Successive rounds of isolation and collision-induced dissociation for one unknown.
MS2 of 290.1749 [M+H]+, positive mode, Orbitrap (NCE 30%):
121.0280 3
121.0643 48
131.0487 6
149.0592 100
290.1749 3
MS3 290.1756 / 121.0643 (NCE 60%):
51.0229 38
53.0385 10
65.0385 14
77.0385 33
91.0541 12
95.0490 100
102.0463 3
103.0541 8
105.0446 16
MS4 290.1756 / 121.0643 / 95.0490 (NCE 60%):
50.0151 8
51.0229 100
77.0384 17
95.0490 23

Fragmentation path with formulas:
C17H24NO3+, minus C9H15NO2 gives C8H9O+, minus C2H2 gives C6H7O+
{"formula": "C17H23NO3", "smiles": "O1CCN(C(=O)c2ccccc2OCC)C2CCCCC12"}
